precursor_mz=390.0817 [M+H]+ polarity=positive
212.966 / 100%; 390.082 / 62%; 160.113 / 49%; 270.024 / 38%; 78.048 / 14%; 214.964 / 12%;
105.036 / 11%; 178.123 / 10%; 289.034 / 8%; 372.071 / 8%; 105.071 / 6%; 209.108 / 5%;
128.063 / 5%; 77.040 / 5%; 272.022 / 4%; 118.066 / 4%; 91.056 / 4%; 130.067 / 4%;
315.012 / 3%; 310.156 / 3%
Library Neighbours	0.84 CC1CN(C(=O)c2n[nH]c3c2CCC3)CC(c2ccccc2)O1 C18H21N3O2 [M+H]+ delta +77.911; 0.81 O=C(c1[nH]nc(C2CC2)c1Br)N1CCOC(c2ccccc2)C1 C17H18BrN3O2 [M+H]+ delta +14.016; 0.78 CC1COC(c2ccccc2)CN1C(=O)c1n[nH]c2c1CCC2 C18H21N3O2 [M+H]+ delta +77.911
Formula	C18H20BrN3O2
Fragments	372.071 C18H19BrN3O+; 270.024 C10H13BrN3O+; 212.966 C7H6BrN2O+; 178.123 C11H16NO+; 160.113 C11H14N+; 128.063 C10H8+; 105.071 C8H9+; 78.048 C6H6+
Smiles	C(=O)(c1[nH]nc(C2CC2)c1Br)N1CC(C)OC(c2ccccc2)C1
Name	4-(4-bromo-3-cyclopropyl-1H-pyrazole-5-carbonyl)-2-methyl-6-phenylmorpholine
Instrument	Bruker timsTOF Pro 2
Collision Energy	stepped 20/40/60 eV
Ccs	186.0
